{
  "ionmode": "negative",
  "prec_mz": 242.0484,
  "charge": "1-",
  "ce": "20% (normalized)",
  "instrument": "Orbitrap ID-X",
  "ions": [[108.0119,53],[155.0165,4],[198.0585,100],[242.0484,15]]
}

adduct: [M-H]-
candidate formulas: C11H6FN5O (+0.2 ppm), C7H11F2NO6 (+1.0 ppm), C10H13NO4S (-3.5 ppm), C8H7F2N5O2 (-4.5 ppm); 9 CHNOPSFCl formulas within 5 ppm
formula: C10H13NO4S
groups: carboxylic acid; sulfonamide; benzene ring
smiles: Cc1ccc(S(=O)(=O)N(C)C)cc1C(=O)O
